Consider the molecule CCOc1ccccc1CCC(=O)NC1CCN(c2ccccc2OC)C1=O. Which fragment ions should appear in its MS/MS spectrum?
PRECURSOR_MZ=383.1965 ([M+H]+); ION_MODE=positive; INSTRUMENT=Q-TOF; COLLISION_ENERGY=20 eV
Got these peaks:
136.076; 12 "C8H10NO+" | 149.060; 6 "C9H9O2+" | 190.087; 7 "C11H12NO2+" | 207.113; 100 "C11H15N2O2+" | 365.186; 8 "C22H25N2O3+" | 383.197; 17 "C22H27N2O4+"
CCS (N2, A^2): 190.5
